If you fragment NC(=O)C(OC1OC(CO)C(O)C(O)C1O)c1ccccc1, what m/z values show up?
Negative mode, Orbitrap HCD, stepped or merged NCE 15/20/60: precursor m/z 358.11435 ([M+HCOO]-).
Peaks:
312.10726;100%|150.05602;40% = C8H8NO2-
44.99790;37% = CHO2-|161.04557;24% = C6H9O5-
41.99819;19% = CNO-|101.02441;7% = C4H5O3-
71.01367;6% = C3H3O2-|59.01352;5% = C2H3O2-
85.02921;3% = C4H5O2-|113.02445;3% = C5H5O3-
159.02998;3% = C6H7O5-|55.01854;2% = C3H3O-
358.11163;2%|73.02936;2% = C3H5O2-
